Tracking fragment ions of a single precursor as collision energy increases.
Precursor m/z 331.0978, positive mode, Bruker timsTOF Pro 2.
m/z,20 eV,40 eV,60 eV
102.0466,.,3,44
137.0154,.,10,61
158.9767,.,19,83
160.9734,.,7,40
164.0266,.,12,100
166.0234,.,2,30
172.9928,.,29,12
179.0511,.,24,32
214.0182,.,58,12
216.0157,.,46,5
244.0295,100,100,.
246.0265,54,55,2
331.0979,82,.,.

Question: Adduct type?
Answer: [M+H]+
Question: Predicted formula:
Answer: C15H20Cl2N2O2
Question: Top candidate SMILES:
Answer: CN(C)C(=O)CCN1CCOC(c2ccc(Cl)c(Cl)c2)C1
